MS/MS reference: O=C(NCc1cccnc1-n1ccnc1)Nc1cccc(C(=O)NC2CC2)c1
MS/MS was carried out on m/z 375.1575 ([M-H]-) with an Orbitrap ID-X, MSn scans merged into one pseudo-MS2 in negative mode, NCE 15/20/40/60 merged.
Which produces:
**high (over 30%)** 67.030 [C3H3N2-] 93.046 144.057 [C8H6N3-] 175.087 [C10H11N2O-] 199.062 [C10H7N4O-]
**mid (5 to 30%)** 41.998 [CNO-] 50.003 [C3N-] 92.050 [C6H6N-] 117.046 [C7H5N2-] 148.077 [C9H10NO-] 172.052 [C9H6N3O-] 307.119 [C17H15N4O2-]
